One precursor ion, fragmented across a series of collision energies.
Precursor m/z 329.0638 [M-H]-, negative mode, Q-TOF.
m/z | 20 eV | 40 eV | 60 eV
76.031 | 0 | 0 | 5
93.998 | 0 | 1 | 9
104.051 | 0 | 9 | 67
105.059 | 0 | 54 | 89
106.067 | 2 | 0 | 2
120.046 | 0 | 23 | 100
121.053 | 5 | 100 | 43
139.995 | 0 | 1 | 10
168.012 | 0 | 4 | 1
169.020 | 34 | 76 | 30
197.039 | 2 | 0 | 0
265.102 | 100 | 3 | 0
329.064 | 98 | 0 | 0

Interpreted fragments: 169.020 C7H7NO2S-. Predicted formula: C13H18N2O4S2. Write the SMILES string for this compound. CNS(=O)(=O)c1ccc(S(=O)(=O)N2CC=C(C)CC2)cc1.
